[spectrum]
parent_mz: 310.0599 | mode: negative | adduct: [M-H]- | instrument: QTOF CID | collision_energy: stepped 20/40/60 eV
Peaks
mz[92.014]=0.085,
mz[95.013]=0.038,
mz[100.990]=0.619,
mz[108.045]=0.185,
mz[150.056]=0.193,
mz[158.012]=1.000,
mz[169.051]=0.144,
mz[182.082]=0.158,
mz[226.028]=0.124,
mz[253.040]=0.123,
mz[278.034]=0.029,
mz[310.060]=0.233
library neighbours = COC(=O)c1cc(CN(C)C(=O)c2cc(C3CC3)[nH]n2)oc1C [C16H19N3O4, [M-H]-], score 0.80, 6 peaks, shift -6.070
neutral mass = 311.0673
candidate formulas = C13H14ClN3O4 (-0.3 ppm), C14H9F4N3O (-3.2 ppm), C14H10ClN7 (-4.6 ppm), C12H17ClF2NO2P (+5.9 ppm), C12H14F4NO2P (-8.5 ppm); 60 CHNOPSFCl formulas within 10 ppm
formula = C13H14ClN3O4
rdbe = 8
smiles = COC(=O)c1cc(CN(C)C(=O)c2[nH]ncc2Cl)oc1C
name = methyl 5-{[1-(4-chloro-1H-pyrazol-5-yl)-N-methylformamido]methyl}-2-methylfuran-3-carboxylate
